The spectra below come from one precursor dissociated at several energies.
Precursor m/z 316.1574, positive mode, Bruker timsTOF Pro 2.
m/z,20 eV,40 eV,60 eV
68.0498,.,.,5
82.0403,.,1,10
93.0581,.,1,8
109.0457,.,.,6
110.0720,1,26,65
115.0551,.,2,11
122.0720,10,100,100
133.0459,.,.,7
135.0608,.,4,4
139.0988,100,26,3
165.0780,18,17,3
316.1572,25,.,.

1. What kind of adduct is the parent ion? [M+H]+
2. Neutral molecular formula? C16H18FN5O
3. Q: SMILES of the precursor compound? O=C(NCc1nnc2n1CCC2)NC1(c2cccc(F)c2)CC1
